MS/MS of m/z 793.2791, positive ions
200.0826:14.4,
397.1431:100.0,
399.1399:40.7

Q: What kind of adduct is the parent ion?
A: [2M+H]+
Q: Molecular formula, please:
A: C21H21ClN4O2
Q: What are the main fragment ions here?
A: 200.0826 C11H10N3O+
Q: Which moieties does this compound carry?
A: amide; benzene ring; morpholine; aryl chloride
Q: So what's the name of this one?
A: 2-(2-chlorophenyl)-4-[4-(5-ethyl-1H-1,2,4-triazol-3-yl)benzoyl]morpholine
Q: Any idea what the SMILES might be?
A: CCc1nc(-c2ccc(C(=O)N3CCOC(c4ccccc4Cl)C3)cc2)n[nH]1
Q: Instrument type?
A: Bruker timsTOF Pro 2
Q: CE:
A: 40 eV
Q: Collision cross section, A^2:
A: 286.1
